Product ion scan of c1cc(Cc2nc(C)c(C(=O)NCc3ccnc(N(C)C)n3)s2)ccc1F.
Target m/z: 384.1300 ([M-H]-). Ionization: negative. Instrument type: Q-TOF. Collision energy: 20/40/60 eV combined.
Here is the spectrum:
tall:
206.0450 [C11H9FNS-],177.0780 [C8H9N4O-],384.1301 [C19H19FN5OS-],70.9962
medium:
134.0410
CCS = 205.7
